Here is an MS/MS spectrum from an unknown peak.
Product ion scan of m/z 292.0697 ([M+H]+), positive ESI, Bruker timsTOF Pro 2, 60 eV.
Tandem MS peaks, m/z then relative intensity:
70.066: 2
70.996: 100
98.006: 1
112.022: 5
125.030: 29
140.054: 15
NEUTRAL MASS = 291.0612
FORMULA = C12H13N5S2
RDBE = 9
GROUPS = nitrile; thioether; thiazole; pyrimidine
NAME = 4-amino-2-{[(2-propyl-1,3-thiazol-4-yl)methyl]sulfanyl}pyrimidine-5-carbonitrile
SMILES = s1cc(CSc2ncc(C#N)c(N)n2)nc1CCC
